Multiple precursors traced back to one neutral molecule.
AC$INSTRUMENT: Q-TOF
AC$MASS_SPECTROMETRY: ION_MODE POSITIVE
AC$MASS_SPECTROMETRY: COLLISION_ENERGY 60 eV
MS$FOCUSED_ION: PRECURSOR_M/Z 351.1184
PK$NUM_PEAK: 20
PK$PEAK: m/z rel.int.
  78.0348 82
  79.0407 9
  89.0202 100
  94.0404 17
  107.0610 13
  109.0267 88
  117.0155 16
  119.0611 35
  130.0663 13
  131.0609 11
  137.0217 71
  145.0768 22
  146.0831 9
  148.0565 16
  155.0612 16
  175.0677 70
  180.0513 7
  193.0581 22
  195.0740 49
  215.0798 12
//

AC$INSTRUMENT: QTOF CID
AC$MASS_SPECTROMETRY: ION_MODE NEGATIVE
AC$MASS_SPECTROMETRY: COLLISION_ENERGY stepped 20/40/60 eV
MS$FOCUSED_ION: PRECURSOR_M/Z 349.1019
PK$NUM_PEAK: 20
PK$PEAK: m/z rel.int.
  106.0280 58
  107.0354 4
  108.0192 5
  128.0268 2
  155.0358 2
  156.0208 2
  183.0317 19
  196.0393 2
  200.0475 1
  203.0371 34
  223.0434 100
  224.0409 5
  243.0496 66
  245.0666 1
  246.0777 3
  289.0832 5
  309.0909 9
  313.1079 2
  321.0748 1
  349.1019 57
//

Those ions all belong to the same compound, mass 350.1111 from 351.1184 as [M+H]+, 350.1092 from 349.1019 as [M-H]-.
formula: C15H13F3N6O
fragments: from the [M-H]- precursor, 309.0909 C15H10FN6O-, 243.0496 C9H6F3N4O-, 223.0434 C9H5F2N4O-, 203.0371 C9H4FN4O-, 183.0317 C9H3N4O-
smiles: FC(F)(F)C1(c2nc(-c3ncc[nH]3)no2)CCN(c2ccccn2)C1
